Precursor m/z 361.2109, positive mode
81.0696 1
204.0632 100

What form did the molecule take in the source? [M+H]+. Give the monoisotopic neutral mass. 360.2025. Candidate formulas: C15H29ClN6O2 (-1.2 ppm), C18H27F3N2O2 (+3.2 ppm), C23H30ClF (+4.5 ppm); 21 CHNOPSFCl formulas within 5 ppm. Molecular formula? C18H27F3N2O2. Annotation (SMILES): FC(F)(F)Cn1c(C)cc(C(=O)NC(CCO)C2CCCCC2)c1C. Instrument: Orbitrap ID-X. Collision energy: NCE 30%.
